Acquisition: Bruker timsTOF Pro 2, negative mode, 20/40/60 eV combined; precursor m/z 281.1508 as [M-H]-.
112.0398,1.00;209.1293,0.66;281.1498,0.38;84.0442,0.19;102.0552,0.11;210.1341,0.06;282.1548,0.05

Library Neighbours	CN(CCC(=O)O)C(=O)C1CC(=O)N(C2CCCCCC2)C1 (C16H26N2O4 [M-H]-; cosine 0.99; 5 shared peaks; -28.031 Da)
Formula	C14H22N2O4
Fragments	209.1293 C11H17N2O2-; 112.0398 C5H6NO2-; 102.0552 C4H8NO2-; 84.0442 C4H6NO-
Smiles	CN(CCC(=O)O)C(=O)C1CC(=O)N(C2CCCC2)C1
